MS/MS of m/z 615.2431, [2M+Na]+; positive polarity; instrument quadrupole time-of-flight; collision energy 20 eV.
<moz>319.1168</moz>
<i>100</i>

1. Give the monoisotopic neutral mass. 296.1273
2. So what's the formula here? C16H16N4O2
3. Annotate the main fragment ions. 319.1168 C16H16N4NaO2+
